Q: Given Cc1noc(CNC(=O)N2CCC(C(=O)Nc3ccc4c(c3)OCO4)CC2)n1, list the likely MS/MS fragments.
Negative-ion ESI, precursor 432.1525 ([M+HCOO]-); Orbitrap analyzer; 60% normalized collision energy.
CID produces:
219.113,1.00
247.108,0.74
134.024,0.54
107.037,0.49
108.045,0.36
218.105,0.32
201.103,0.27
44.998,0.23
136.040,0.17
217.098,0.15
118.029,0.08
172.076,0.08
135.032,0.06
